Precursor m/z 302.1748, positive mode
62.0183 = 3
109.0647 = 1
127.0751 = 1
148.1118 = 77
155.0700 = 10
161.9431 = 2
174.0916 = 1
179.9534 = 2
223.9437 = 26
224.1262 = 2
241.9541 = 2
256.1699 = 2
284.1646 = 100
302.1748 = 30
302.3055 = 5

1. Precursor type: [M+H]+
2. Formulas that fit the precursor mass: C8H21F2N7O3 (+0.4 ppm), C18H23NO3 (-0.9 ppm), C15H24FNO4 (-4.7 ppm); 12 CHNOPSFCl formulas within 5 ppm
3. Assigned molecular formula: C18H23NO3
4. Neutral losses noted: H2O (water) to 284.1646
5. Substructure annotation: carboxylic acid; amide; benzene ring
6. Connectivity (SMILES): O=C(O)C1CCCCC1C(=O)Nc1ccc2c(c1)CCCC2
7. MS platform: Orbitrap ID-X
8. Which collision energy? NCE 15%
